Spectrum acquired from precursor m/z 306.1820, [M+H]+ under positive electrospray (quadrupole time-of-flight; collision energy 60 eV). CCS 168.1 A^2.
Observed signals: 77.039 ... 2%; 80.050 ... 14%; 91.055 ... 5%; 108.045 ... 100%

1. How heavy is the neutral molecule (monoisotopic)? 305.1739
2. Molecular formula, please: C16H23N3O3
3. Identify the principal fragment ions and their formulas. 108.045 C6H6NO+; 91.055 C7H7+; 80.050 C5H6N+
4. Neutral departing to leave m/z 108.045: C10H18N2O2
5. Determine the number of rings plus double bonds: 7
6. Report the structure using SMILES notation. Cn1ccc(C(=O)N2CCC(C3CCC(C(N)=O)O3)CC2)c1
